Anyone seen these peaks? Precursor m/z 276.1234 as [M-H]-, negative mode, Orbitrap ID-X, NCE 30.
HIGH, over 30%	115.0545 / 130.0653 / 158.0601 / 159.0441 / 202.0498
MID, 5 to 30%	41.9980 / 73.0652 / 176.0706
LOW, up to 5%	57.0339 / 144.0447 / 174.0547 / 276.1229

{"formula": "C15H19NO4", "smiles": "CC(C)(C)OC(=O)N1Cc2ccccc2CC1C(=O)O", "name": "Boc-D-Tic-OH"}
